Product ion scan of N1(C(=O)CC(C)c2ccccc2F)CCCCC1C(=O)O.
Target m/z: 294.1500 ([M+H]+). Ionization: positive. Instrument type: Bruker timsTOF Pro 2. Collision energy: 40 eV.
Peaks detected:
m/z (Th)  Abund  ion
130.0866  43  C6H12NO2+
123.0609  100  C8H8F+
109.0452  17  C7H6F+
103.0546  26  C8H7+
84.0810  99  C5H10N+
77.0384  3  C6H5+
